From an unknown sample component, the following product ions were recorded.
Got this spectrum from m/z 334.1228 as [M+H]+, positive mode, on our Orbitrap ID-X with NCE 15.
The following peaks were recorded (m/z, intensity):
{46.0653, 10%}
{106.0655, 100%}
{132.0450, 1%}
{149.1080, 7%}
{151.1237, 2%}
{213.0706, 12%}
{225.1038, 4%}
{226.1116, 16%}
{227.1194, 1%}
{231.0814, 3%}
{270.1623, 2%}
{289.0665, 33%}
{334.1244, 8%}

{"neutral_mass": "333.1147", "formula": "C16H19N3O3S", "groups": "amide, aniline nitrogen, sulfonamide, benzene ring", "smiles": "CN(C)S(=O)(=O)N(CC(=O)Nc1ccccc1)c1ccccc1"}
